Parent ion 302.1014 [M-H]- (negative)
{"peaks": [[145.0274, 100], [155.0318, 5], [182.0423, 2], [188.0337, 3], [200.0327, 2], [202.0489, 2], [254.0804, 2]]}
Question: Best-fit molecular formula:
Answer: C14H16F3NO3
Question: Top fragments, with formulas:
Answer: 188.0337 C8H5F3NO-; 155.0318 C8H5F2O-; 145.0274 C7H4F3-
Question: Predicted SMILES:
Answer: C(=O)(NCC1(O)CCOCC1)c1ccc(C(F)(F)F)cc1
Question: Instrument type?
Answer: Bruker timsTOF Pro 2
Question: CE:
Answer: 40 eV
Question: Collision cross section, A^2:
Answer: 166.7
